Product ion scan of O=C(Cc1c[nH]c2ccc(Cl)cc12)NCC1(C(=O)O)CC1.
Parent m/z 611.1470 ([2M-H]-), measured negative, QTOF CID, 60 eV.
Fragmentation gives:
- major (> 30 %): 114.0566 [C5H8NO2-] 190.0059 [C10H5ClNO-]
- moderate (5–30 %): 305.0702 [C15H14ClN2O3-] 162.0108 [C9H5ClN-]
Collision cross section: 231.5
